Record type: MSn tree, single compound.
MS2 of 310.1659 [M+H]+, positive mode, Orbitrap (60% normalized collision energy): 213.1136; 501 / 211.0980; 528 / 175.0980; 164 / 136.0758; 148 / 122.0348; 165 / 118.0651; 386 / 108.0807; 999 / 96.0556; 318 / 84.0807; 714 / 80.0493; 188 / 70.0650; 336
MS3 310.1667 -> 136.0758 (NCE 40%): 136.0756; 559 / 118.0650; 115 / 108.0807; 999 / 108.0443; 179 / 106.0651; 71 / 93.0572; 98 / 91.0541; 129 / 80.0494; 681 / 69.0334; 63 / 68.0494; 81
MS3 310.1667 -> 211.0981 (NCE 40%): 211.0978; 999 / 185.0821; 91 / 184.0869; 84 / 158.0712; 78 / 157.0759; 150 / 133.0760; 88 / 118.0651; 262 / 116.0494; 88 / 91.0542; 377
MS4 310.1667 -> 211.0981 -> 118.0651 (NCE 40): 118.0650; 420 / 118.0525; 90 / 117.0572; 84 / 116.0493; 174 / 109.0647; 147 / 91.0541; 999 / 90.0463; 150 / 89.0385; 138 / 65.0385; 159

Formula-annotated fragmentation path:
C17H20N5O+ -(C5H9NO)-> C12H11N4+
1. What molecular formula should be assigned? C17H19N5O
2. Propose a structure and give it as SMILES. Cc1cccc(-c2nc3nc(CN4CCCC4)cc(=O)n3[nH]2)c1
3. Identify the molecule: 2-(3-METHYLPHENYL)-5-[(PYRROLIDIN-1-YL)METHYL]-4H,7H-[1,2,4]TRIAZOLO[1,5-A]PYRIMIDIN-7-ONE
